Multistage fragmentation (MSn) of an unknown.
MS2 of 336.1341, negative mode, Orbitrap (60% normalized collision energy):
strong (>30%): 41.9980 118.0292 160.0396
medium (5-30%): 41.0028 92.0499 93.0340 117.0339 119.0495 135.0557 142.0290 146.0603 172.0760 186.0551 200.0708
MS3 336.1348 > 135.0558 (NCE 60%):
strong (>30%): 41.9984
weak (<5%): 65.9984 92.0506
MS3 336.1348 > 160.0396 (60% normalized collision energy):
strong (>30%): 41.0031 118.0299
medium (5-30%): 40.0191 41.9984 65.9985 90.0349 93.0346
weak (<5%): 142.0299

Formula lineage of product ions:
C19H18N3O3- -(C12H11NO2)-> C7H7N2O-
C19H18N3O3- -(C10H12N2O)-> C9H6NO2-
Adduct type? [M-H]-. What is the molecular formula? C19H19N3O3. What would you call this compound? 6-methyl-N-{3-[(2-oxo-2H-chromen-4-yl)amino]propyl}nicotinamide. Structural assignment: Cc1ccc(C(=O)NCCCNc2cc(=O)oc3ccccc23)cn1.
